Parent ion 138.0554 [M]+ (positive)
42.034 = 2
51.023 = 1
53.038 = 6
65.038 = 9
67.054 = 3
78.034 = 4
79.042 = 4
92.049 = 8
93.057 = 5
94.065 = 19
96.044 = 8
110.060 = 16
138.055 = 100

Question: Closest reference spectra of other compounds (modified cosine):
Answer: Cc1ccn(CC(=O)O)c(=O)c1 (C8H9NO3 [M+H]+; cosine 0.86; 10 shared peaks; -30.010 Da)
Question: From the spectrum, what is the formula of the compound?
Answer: C7H8NO2+
Question: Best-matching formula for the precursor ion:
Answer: C7H8NO2+
Question: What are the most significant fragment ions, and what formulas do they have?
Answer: 110.060 C6H8NO+; 96.044 C5H6NO+; 94.065 C6H8N+; 93.057 C6H7N+; 92.049 C6H6N+; 79.042 C5H5N+; 78.034 C5H4N+
Question: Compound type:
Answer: Pyridines and derivatives / Pyridinecarboxylic acids and derivatives
Question: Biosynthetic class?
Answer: Alkaloids / Nicotinic acid alkaloids
Question: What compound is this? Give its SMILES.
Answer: C[n+]1cccc(C(=O)O)c1
Question: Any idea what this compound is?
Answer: Trigonelline
Question: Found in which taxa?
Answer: Coffea arabica, Schumanniophyton magnificum, Pisum sativum, Trigonella foenum-graecum and 33 more
Question: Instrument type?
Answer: Orbitrap ID-X
Question: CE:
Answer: NCE 20/60 merged
